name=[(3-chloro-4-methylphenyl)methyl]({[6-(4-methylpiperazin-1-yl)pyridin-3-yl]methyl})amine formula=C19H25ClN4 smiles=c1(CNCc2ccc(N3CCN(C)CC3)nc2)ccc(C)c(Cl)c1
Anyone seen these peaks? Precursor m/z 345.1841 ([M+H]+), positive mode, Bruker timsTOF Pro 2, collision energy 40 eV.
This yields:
strong (>30%): 135.0923 [C8H11N2+]
medium (5-30%): 121.0762 [C7H9N2+] 133.0765 [C8H9N2+] 134.0835 [C8H10N2+] 161.1078 [C10H13N2+]
weak (<5%): 84.0819 [C5H10N+] 192.1511 288.1268 [C16H19ClN3+]
CCS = 269.0
